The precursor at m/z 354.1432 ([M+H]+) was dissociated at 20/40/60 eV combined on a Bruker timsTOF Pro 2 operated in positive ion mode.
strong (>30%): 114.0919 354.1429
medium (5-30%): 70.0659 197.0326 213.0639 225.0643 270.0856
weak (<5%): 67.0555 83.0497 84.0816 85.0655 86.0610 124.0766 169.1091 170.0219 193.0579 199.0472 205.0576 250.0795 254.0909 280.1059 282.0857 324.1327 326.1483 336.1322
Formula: C17H18F3N3O2
Fragments: 282.0857 C13H11F3N3O+, 270.0856 C12H11F3N3O+, 225.0643 C11H8F3N2+, 213.0639 C10H8F3N2+, 197.0326 C9H4F3N2+, 114.0919 C6H12NO+, 85.0655 C5H9O+, 70.0659 C4H8N+
Diagnostic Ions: 70.0659 = pyrrolinium (proline/pyrrolidine immonium)
Rdbe: 9
Groups: lactam; aniline nitrogen; nitrile; benzene ring; trifluoromethyl
Smiles: N#Cc1ccc(NC2CCN(C3CCOCC3)C2=O)cc1C(F)(F)F
